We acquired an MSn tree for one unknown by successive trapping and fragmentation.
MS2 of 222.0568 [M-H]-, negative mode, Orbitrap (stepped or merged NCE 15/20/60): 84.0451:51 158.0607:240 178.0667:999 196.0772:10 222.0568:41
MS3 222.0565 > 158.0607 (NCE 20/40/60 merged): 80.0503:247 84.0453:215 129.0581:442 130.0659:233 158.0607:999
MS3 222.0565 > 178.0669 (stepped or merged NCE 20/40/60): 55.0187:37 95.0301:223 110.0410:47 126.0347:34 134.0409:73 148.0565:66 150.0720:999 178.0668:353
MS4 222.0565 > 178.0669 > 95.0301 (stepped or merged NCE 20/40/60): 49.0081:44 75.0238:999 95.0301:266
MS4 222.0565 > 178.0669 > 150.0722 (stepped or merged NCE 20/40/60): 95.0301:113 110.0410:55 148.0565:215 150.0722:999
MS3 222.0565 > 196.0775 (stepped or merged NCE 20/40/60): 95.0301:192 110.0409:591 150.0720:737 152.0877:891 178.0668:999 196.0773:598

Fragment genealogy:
C11H9FNO3- -(CHFO2)-> C10H8NO-
C11H9FNO3- -(CO2)-> C10H9FNO- -(C4H5NO)-> C6H4F-
C11H9FNO3- -(CO2)-> C10H9FNO- -(CO)-> C9H9FN-
{"formula": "C11H10FNO3", "smiles": "O=C(O)c1cc(N2CCCC2=O)ccc1F"}
